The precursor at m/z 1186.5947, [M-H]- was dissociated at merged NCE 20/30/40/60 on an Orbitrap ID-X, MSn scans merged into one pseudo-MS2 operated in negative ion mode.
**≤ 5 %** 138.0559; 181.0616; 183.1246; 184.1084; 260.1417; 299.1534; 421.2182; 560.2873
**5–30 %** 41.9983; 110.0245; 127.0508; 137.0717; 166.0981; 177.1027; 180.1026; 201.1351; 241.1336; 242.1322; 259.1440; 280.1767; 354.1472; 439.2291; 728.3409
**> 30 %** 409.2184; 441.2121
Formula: C54H85N13O15S
Diagnostic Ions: 41.9983 = cyanate
Class: Peptidomimetics / Hybrid peptides
Name: Eledoisin
Smiles: CCC(C)C(NC(=O)C(Cc1ccccc1)NC(=O)C(C)NC(=O)C(CC(=O)O)NC(=O)C(CCCCN)NC(=O)C(CO)NC(=O)C1CCCN1C(=O)C1CCC(=O)N1)C(=O)NCC(=O)NC(CC(C)C)C(=O)NC(CCSC)C(N)=O
